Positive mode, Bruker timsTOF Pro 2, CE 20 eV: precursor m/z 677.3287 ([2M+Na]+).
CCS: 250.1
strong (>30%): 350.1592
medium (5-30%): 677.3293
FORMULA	C17H21N5O2
FRAGMENTS	350.1592 C17H21N5NaO2+
